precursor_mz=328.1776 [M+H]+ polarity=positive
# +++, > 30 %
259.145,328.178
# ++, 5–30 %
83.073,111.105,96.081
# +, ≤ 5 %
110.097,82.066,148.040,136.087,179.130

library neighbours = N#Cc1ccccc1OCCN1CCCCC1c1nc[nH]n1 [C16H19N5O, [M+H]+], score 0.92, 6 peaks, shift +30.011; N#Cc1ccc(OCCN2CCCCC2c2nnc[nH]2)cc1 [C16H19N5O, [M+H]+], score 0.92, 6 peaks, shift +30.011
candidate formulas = C17H21N5O2 (+2.4 ppm), C13H29NO6S (-3.8 ppm), C12H22ClN9 (+5.1 ppm), C14H22F5N3 (-9.4 ppm); 31 CHNOPSFCl formulas within 10 ppm
formula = C17H21N5O2
fragments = 259.145 C15H19N2O2+, 111.105 C7H13N+, 110.097 C7H12N+, 96.081 C6H10N+, 83.073 C5H9N+
rdbe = 10
smiles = c1(OC)cc(C#N)ccc1OCCN1CCCCC1c1nc[nH]n1
instrument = Bruker timsTOF Pro 2
collision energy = stepped 20/40/60 eV
ccs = 177.8
